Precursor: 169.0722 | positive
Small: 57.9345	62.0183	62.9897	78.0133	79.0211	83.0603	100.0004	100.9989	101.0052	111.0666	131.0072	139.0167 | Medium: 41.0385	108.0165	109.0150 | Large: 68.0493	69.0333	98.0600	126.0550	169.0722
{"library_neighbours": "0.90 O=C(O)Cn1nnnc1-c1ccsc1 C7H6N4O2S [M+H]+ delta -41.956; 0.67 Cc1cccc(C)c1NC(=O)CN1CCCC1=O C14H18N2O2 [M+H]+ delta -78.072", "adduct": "[M+H]+", "formula": "C6H8N4O2", "fragments": "109.0150 C3HN4O+, 41.0385 C3H5+", "smiles": "O=C(O)Cn1nnnc1C1CC1", "instrument": "Orbitrap ID-X, MSn scans merged into one pseudo-MS2", "collision_energy": "NCE 20/30/40/60 merged"}
